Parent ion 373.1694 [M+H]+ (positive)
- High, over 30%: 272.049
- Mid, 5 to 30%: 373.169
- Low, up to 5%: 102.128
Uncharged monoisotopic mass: 372.1620
Give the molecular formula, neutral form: C19H24N4O2S
Equivalents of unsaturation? 10
What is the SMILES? CC(C)N(C(=O)CSc1ccc(NC(=O)c2ccccc2)nn1)C(C)C
Instrument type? Orbitrap ID-X
Which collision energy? NCE 15%
